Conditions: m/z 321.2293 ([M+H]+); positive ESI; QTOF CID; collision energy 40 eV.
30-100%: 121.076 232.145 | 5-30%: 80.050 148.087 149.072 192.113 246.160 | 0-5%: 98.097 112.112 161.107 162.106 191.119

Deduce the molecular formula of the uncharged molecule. C17H28N4O2. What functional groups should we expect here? amide; alcohol; tertiary amine; piperazine. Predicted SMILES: Cc1nc(C)c(C(=O)N2CCN(CC(C)(C)O)C(C)C2)nc1C.
